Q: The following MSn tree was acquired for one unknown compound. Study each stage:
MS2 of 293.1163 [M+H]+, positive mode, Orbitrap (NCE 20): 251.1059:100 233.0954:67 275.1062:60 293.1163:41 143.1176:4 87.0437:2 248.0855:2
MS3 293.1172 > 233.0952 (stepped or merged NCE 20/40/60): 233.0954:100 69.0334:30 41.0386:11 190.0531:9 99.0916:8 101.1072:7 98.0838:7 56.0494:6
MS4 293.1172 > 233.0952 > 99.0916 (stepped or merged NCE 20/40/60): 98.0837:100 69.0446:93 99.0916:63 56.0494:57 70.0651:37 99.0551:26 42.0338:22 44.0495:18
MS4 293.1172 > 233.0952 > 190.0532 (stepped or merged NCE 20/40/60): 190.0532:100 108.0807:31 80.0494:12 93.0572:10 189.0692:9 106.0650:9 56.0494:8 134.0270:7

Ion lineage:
C11H21N2O5S+ -(C2H4O2)-> C9H17N2O3S+ -(C4H6O3S)-> C5H11N2+
C11H21N2O5S+ -(C2H4O2)-> C9H17N2O3S+ -(C2H5N)-> C7H12NO3S+
Question: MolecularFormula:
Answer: C11H20N2O5S
Question: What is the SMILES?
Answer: CC(=O)N1CCCN(S(=O)(=O)CCCC(=O)O)CC1
